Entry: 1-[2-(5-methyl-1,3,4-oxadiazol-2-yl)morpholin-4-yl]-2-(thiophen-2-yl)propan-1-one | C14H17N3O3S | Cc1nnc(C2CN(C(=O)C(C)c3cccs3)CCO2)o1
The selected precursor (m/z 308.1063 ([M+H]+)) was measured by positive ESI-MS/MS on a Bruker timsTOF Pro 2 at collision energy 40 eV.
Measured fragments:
170.0931/12
141.0665/8
139.0218/4
128.0824/3
111.0268/100
86.0609/11
85.0404/4
77.0395/5
Ion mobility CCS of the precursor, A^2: 162.4
